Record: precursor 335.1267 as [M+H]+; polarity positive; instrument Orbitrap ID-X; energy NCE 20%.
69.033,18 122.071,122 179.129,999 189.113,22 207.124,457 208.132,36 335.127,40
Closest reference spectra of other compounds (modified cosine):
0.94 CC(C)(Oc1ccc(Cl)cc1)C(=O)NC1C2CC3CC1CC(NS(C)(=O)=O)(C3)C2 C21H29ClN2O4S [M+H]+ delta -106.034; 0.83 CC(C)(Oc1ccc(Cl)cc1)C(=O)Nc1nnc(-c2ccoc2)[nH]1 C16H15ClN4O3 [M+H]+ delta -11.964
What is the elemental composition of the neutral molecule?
C16H19ClN4O2
For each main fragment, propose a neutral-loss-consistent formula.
207.124 C10H15N4O+; 179.129 C9H15N4+; 122.071 C6H8N3+
Candidate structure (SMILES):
Cc1c(C=NNC(=O)C(C)(C)Oc2ccc(Cl)cc2)cnn1C
